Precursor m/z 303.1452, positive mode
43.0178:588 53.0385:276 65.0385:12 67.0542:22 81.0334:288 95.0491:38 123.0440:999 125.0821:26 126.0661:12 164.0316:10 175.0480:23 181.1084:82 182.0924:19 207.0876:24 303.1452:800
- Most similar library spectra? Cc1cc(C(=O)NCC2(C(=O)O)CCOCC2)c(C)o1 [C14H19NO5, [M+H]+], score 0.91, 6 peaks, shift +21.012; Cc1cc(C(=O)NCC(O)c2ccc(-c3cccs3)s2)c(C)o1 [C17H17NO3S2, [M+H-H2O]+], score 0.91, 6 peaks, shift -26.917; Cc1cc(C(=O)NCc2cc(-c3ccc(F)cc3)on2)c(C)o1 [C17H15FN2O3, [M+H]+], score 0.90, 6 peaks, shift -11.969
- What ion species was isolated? [M+H]+
- Neutral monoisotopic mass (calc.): 302.1379
- Which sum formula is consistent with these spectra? C15H18N4O3
- Give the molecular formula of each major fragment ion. 181.1084 C8H13N4O+, 123.0440 C7H7O2+, 95.0491 C6H7O+, 81.0334 C5H5O+, 53.0385 C4H5+, 43.0178 C2H3O+
- Which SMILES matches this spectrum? c1(C)cc(C(=O)Nc2nn(C)c3c2CC(C)C(=O)N3)c(C)o1
- MS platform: Orbitrap ID-X, MSn scans merged into one pseudo-MS2
- Which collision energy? stepped or merged NCE 20/40/45/60
